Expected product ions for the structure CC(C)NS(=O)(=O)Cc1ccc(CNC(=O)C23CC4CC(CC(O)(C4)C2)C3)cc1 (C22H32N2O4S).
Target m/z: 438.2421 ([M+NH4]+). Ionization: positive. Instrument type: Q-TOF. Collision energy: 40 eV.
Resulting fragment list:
104.0621 (4), 105.0706 (6), 107.0860 (3), 117.0728 (2), 135.1175 (4), 148.1134 (4), 151.1133 (40), 161.0959 (2), 226.0913 (18), 280.1709 (50), 282.1867 (12), 283.1855 (2), 298.1814 (100), 403.2055 (84)
